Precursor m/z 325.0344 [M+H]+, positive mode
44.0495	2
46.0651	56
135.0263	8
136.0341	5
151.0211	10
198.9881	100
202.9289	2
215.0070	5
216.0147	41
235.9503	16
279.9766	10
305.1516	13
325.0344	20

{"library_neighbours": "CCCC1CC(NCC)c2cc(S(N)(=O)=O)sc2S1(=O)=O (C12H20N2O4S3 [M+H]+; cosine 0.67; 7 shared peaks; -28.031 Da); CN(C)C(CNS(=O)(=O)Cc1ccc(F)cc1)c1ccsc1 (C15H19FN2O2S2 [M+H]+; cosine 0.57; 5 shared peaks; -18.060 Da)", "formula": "C10H16N2O4S3", "precursor_ion": "C10H17N2O4S3+", "fragments": "279.9766 C8H10NO4S3+, 235.9503 C6H6NO3S3+, 216.0147 C8H10NO2S2+, 215.0070 C8H9NO2S2+, 198.9881 C8H7O2S2+, 136.0341 C8H8S+, 135.0263 C8H7S+, 46.0651 C2H8N+", "smiles": "CCNC1CC(C)S(=O)(=O)c2sc(S(N)(=O)=O)cc21", "name": "dorzolamide", "instrument": "Orbitrap ID-X", "collision_energy": "NCE 20%"}
